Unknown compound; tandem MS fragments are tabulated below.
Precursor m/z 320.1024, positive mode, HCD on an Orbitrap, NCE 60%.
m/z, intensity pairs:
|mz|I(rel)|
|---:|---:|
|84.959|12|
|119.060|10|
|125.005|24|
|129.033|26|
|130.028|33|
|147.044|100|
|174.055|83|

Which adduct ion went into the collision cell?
[M+H]+
Theoretical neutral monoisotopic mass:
319.0957
Fragment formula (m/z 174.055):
C10H8NO2+
Formula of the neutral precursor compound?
C18H13N3O3
Functional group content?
amide, imide, nitrile, benzene ring
Structure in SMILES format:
CC(C(=O)Nc1ccccc1C#N)N1C(=O)c2ccccc2C1=O
